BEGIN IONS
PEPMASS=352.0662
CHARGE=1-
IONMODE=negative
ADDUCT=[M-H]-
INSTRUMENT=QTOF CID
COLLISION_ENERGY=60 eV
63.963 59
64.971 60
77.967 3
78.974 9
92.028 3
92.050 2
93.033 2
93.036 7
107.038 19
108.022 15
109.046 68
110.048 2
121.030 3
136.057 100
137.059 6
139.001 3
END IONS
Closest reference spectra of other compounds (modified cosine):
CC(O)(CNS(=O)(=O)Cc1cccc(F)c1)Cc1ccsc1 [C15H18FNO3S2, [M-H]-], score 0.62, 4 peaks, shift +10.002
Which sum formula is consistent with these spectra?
C16H16FNO5S
Parent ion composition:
C16H15FNO5S-
Name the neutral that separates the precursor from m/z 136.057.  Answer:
C8H8O5S
Propose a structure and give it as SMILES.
COc1ccc(C(=O)O)cc1S(=O)(=O)NCCc1ccc(F)cc1
